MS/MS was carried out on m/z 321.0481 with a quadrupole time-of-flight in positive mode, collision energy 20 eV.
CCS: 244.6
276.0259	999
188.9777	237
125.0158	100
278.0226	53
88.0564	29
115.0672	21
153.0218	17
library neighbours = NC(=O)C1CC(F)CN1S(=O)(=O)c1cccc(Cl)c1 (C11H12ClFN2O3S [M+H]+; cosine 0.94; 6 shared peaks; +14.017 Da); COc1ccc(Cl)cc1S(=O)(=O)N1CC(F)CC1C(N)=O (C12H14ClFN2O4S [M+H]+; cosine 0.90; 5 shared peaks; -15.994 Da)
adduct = [M+H]+
formula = C12H14ClFN2O3S
fragments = 276.0259 C11H12ClFNO2S+; 188.9777 C7H6ClO2S+; 125.0158 C7H6Cl+
diagnostic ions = 125.0158 = chlorobenzyl
smiles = Cc1c(Cl)cccc1S(=O)(=O)N1CC(F)CC1C(N)=O
